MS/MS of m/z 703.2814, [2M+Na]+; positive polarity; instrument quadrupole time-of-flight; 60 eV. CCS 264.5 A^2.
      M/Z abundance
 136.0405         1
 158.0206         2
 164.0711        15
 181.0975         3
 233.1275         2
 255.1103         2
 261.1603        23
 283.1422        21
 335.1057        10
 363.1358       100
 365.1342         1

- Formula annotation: C16H24N2O4S
- What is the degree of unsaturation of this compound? 6
- Any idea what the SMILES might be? CCOc1nc(C)ccc1C(=O)NC1CCCCC1S(C)(=O)=O
